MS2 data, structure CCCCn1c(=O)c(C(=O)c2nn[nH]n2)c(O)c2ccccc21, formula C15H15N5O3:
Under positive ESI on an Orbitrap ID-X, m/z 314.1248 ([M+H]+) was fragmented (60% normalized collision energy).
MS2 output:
57.0695 18 <C4H9+>, 92.0490 36, 95.0487 10, 120.0439 100, 145.0518 17, 188.0339 14 <C10H6NO3+>, 202.0496 52 <C11H8NO3+>, 206.0446 58 <C11H4N5+>
